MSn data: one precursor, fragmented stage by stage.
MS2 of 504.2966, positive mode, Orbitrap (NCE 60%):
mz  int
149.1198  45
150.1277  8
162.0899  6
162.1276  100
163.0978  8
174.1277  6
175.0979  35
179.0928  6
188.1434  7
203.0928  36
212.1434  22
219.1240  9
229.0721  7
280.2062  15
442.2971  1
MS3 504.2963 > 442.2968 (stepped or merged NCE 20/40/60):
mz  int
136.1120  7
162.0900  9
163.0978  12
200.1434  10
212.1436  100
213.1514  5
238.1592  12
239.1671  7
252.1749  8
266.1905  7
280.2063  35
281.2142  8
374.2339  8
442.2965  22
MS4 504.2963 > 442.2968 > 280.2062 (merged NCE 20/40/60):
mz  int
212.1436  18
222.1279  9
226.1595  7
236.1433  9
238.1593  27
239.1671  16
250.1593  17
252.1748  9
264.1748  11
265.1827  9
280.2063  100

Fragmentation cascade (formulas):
C29H38N5O3+ -(CH2O3)-> C28H36N5+ -(C8H10N4)-> C20H26N+
What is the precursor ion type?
[M+H]+
Molecular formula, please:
C29H37N5O3
Chemical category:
Organoheterocyclic compounds > Triazolopyrimidines
Best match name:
Filibuvir
Best-matching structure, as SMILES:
CCc1cc(CCC2(C3CCCC3)CC(O)=C(Cc3nc4nc(C)cc(C)n4n3)C(=O)O2)cc(CC)n1
